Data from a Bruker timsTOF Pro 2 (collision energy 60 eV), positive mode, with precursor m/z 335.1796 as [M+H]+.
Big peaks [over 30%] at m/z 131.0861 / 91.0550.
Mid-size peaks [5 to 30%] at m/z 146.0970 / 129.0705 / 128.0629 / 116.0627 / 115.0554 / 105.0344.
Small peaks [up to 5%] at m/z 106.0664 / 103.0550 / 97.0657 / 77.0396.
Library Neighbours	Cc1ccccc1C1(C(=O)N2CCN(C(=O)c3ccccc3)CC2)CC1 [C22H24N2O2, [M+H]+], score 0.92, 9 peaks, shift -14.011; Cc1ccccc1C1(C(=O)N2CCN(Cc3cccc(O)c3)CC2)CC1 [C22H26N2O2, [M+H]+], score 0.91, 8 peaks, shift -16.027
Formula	C18H26N2O2S
Precursor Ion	C18H27N2O2S+
Groups	urea, thioether, benzene ring, pyrrolidine
Name	N-{[4-(methylsulfanyl)oxan-4-yl]methyl}-2-phenylpyrrolidine-1-carboxamide
Smiles	CSC1(CNC(=O)N2CCCC2c2ccccc2)CCOCC1
